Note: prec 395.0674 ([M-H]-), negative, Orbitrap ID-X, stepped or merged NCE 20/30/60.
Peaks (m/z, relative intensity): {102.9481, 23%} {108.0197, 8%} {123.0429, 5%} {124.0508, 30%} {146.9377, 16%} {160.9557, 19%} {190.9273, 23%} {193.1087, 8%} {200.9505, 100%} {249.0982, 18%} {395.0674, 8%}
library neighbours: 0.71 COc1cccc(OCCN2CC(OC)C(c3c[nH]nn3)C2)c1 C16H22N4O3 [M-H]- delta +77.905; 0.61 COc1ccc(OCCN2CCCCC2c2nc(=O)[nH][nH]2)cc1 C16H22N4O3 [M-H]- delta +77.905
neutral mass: 396.0756
candidate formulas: C12H16F3N6O2PS (+0.4 ppm), C12H18Cl2F4N4O2 (+1.0 ppm), C17H18Cl2N4O3 (-2.3 ppm), C12H15ClF2N6O5 (-3.5 ppm), C18H13ClF4N4 (-4.6 ppm); 114 CHNOPSFCl formulas within 5 ppm
formula: C17H18Cl2N4O3
smiles: CC(=O)Nc1cnn(C2CCN(C(=O)COc3ccc(Cl)cc3Cl)C2)c1
